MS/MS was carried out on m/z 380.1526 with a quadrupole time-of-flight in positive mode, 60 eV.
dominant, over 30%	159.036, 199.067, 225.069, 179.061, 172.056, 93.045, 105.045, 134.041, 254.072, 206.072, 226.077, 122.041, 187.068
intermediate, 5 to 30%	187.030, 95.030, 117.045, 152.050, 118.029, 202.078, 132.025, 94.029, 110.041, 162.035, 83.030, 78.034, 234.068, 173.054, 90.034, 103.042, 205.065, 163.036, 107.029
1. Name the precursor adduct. [M+H]+
2. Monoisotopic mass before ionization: 379.1445
3. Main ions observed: 254.072 C14H9FN3O+, 206.072 C13H8N3+, 159.036 C9H4FN2+, 105.045 C6H5N2+, 93.045 C5H5N2+
4. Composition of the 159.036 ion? C9H4FN2+
5. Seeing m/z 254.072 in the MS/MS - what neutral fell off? C6H10N2O
6. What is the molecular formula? C20H18FN5O2
7. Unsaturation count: 14
8. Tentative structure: Cc1cc(CN(C)C(=O)c2cnn(-c3ccccc3F)c2-n2cccc2)no1
